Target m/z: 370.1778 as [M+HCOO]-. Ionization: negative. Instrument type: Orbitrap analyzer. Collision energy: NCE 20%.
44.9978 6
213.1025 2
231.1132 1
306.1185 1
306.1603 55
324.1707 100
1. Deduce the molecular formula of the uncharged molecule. C19H23N3O2
2. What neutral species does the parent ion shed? CH2O2 (formic acid from the adduct) to 324.1707
3. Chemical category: Benzenoids > Benzene and substituted derivatives > Anilides
4. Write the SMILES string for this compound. Nc1ccccc1NC(=O)CCCCCC(=O)Nc1ccccc1
